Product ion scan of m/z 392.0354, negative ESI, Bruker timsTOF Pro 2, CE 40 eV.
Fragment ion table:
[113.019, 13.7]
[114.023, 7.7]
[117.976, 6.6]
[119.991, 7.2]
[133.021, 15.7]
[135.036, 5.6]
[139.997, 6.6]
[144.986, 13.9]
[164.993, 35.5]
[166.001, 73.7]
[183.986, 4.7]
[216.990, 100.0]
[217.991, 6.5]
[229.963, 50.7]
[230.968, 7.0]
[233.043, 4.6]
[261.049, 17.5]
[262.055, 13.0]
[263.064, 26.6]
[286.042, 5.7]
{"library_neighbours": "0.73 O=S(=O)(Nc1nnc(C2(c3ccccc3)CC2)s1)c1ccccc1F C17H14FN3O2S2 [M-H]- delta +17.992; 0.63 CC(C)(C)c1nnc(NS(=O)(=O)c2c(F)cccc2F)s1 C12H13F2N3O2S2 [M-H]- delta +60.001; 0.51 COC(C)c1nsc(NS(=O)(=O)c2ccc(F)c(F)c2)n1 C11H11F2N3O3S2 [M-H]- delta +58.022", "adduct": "[M-H]-", "neutral_mass": "393.0417", "formula": "C17H13F2N3O2S2", "precursor_ion": "C17H12F2N3O2S2-", "smiles": "C1CC1(c1ccccc1)c1nnc(NS(=O)(=O)c2c(F)cccc2F)s1"}
